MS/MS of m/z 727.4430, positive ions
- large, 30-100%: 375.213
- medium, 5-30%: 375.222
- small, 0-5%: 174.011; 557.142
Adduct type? [2M+Na]+
Elemental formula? C21H28N4O
Annotate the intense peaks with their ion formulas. 375.213 C21H28N4NaO+
Instrument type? Bruker timsTOF Pro 2
Energy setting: 20 eV
CCS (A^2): 261.4
